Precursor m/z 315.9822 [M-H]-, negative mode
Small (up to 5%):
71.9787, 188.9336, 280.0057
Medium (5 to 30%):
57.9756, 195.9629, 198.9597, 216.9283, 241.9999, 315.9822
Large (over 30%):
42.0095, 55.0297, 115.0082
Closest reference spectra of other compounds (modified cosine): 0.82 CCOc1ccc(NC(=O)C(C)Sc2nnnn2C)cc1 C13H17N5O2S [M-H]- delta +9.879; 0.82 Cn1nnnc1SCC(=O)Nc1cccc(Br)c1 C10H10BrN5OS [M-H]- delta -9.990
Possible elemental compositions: C14H5F2N3S2 (+0.6 ppm), C15H5ClFNO4 (+1.1 ppm), C10H8ClF4NO2S (-1.8 ppm), C10H9Cl2N5OS (-3.2 ppm); 33 CHNOPSFCl formulas within 5 ppm
Based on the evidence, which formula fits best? C10H9Cl2N5OS
Structure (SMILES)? Cn1nnnc1SCC(=O)Nc1ccc(Cl)cc1Cl
Identify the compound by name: N-(2,4-dichlorophenyl)-2-[(1-methyl-1H-tetrazol-5-yl)sulfanyl]acetamide
MS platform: Orbitrap ID-X, MSn scans merged into one pseudo-MS2
CE: merged NCE 20/30/40/60
